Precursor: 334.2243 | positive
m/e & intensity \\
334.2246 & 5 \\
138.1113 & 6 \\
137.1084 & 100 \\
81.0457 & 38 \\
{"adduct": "[M+H]+", "formula": "C17H27N5O2", "fragments": "137.1084 C8H13N2+; 81.0457 C4H5N2+", "smiles": "CCn1cc(OC2CN(Cc3cnn(CC(C)C)c3)CC2O)cn1", "instrument": "Bruker timsTOF Pro 2", "collision_energy": "stepped 20/40/60 eV", "ccs": "190.1"}
